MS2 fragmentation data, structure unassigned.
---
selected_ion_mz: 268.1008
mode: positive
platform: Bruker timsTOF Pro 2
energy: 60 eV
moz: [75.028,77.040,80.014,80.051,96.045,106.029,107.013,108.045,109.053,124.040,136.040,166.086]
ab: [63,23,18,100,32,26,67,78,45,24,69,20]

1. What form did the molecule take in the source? [M+H]+
2. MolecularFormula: C13H17NO3S
3. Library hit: N-(3,4-dihydro-2H-1,5-benzodioxepin-7-yl)-3-(methylsulfanyl)propanamide
4. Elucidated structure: CSCCC(=O)Nc1ccc2c(c1)OCCCO2
